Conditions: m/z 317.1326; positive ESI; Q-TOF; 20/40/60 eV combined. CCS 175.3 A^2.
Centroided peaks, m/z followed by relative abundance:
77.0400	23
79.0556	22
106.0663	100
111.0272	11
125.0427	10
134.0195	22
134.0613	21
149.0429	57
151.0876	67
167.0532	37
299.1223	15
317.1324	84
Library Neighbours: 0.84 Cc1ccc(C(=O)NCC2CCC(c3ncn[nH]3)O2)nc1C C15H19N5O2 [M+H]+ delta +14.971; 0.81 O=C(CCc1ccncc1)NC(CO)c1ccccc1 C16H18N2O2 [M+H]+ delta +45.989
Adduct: [M+H]+
Neutral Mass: 316.1245
Formula: C17H20N2O2S
Fragments: 167.0532 C9H11OS+; 151.0876 C8H11N2O+; 149.0429 C9H9S+; 106.0663 C7H8N+; 77.0400 C6H5+
Smiles: Cc1ccc(C(=O)NCC2(C)OCCc3sccc32)nc1C
Name: 5,6-dimethyl-N-({4-methyl-4H,6H,7H-thieno[3,2-c]pyran-4-yl}methyl)pyridine-2-carboxamide
